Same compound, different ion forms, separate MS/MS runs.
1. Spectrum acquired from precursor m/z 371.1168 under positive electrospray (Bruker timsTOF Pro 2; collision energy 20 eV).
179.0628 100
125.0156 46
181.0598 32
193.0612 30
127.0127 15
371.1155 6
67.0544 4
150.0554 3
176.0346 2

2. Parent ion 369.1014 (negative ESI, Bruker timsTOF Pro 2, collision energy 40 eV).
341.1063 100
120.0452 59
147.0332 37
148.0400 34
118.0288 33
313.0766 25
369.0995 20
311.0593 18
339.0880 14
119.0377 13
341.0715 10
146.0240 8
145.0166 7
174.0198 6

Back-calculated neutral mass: 370.1095 from 371.1168 as [M+H]+; 370.1087 from 369.1014 as [M-H]-.
Question: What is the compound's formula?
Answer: C20H19ClN2O3
Question: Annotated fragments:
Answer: from the [M+H]+ precursor, 193.0612 C9H9N2O3+, 179.0628 C11H12Cl+, 125.0156 C7H6Cl+, 67.0544 C5H7+
Question: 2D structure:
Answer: O=C1COc2ccc(C(=O)NC(c3ccc(Cl)cc3)C3CCC3)cc2N1
